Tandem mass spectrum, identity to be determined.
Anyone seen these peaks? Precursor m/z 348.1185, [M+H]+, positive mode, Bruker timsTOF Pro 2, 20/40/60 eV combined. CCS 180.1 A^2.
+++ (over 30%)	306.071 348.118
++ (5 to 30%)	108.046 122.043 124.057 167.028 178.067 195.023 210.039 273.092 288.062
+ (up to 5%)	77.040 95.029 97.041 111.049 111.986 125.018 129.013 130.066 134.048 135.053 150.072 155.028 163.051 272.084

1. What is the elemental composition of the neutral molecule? C17H18FN3O2S
2. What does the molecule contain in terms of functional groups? lactam; thioether; benzene ring; pyrimidine; aryl fluoride
3. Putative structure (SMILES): CC(C)n1ccc(=O)nc1SC1CCN(c2ccccc2F)C1=O
4. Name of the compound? 2-{[1-(2-fluorophenyl)-2-oxopyrrolidin-3-yl]sulfanyl}-1-(propan-2-yl)-1,4-dihydropyrimidin-4-one
